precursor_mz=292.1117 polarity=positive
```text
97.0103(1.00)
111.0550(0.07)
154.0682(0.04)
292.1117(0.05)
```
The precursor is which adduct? [M+H]+
Possible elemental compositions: C12H11F2N7 (+0.1 ppm), C14H17N3O2S (+0.9 ppm), C11H15F2N3O4 (+4.7 ppm); 18 CHNOPSFCl formulas within 5 ppm
Candidate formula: C14H17N3O2S
Annotate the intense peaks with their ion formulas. 154.0682 C8H12NS+, 111.0550 C5H7N2O+, 97.0103 C5H5S+
Write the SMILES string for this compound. COc1nccc(C(=O)N(Cc2cccs2)C(C)C)n1
Which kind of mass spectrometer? Orbitrap ID-X
Energy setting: 20% (normalized)
